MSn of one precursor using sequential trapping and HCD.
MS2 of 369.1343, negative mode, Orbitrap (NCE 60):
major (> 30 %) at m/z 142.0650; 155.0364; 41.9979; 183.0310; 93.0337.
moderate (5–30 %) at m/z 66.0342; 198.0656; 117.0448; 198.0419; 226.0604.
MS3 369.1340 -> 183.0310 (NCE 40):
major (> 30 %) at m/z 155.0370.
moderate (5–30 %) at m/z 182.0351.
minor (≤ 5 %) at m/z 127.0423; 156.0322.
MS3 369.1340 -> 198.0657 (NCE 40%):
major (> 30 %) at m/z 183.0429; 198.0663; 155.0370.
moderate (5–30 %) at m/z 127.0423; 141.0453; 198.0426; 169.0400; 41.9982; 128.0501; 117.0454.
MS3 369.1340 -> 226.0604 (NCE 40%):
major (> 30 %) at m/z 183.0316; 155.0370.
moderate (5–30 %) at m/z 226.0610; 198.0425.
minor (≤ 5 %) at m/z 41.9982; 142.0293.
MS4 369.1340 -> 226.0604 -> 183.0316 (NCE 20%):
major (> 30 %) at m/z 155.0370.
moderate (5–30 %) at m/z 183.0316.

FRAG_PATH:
C22H17N4O2- -(C10H9N)-> C12H8N3O2- -(CH3N2)-> C11H5NO2-
{"adduct": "[M-H]-", "formula": "C22H18N4O2", "smiles": "c1(NC(=O)c2ccc(-n3cccc3)cc2)ccccc1-c1ccc(=O)n(C)n1"}
